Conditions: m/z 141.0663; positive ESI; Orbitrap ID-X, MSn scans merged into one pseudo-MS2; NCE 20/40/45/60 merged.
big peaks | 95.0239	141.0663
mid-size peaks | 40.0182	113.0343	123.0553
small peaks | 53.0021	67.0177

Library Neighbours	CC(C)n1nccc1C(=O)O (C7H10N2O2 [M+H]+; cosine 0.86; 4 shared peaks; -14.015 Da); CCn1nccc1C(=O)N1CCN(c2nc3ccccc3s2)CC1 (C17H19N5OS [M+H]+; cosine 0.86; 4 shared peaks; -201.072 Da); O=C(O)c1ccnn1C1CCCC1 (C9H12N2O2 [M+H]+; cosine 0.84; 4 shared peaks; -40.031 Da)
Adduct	[M+H]+
Candidate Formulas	C6H8N2O2 (+3.2 ppm), C3H9FN2O3 (-5.0 ppm)
Formula	C6H8N2O2
Fragments	123.0553 C6H7N2O+, 113.0343 C4H5N2O2+, 95.0239 C4H3N2O+
Smiles	O=C(O)c1ccn(CC)n1
Name	1-Ethyl-1H-pyrazole-3-carboxylic acid
